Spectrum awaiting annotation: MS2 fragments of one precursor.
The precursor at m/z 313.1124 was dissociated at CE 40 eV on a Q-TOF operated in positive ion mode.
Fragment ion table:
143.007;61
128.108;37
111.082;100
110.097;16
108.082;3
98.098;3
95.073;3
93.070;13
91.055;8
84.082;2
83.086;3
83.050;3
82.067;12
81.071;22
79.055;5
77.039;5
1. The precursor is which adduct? [M+H]+
2. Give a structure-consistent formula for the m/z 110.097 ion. C7H12N+
3. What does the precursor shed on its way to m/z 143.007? C8H14N2O2
4. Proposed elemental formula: C15H18ClFN2O2
5. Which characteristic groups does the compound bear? urea; benzene ring; aryl fluoride; aryl chloride
6. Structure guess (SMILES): O=C(NCc1c(F)cccc1Cl)NC1CC12CCOCC2
